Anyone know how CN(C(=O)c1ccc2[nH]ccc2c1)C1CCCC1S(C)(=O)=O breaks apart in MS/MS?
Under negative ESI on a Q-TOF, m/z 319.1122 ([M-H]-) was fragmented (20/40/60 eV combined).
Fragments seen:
mz: 63.9625, rel_int: 4; mz: 78.9860, rel_int: 12; mz: 114.0353, rel_int: 2; mz: 115.0431, rel_int: 39; mz: 142.0662, rel_int: 3; mz: 143.0372, rel_int: 4; mz: 171.0566, rel_int: 10; mz: 239.1197, rel_int: 64;
mz: 319.1127, rel_int: 100
Collision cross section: 175.8
